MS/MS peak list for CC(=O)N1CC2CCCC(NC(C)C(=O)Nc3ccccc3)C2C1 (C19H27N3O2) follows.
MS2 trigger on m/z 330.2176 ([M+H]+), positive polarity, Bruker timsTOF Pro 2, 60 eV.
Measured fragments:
m/z (Th) | 67.055 | 77.039 | 79.054 | 80.049 | 81.070 | 82.065 | 91.054 | 93.070 | 94.065 | 95.086 | 105.070 | 107.086 | 108.081 | 121.088 | 122.060 | 122.097 | 124.112 | 150.128 | 166.124
Rel. Int. | 155 | 142 | 302 | 531 | 140 | 50 | 139 | 119 | 174 | 905 | 445 | 115 | 55 | 90 | 50 | 999 | 918 | 258 | 67
ion | C5H7+ | C6H5+ | C6H7+ | C5H6N+ | C6H9+ | C5H8N+ | C7H7+ | C7H9+ | C6H8N+ | C7H11+ | C8H9+ | C8H11+ | C7H10N+ | C8H11N+ | C7H8NO+ | C8H12N+ | C8H14N+ | C10H16N+ | C10H16NO+
